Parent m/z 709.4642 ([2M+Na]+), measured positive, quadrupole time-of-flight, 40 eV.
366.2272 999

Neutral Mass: 343.2372
Formula: C19H29N5O
Fragments: 366.2272 C19H29N5NaO+
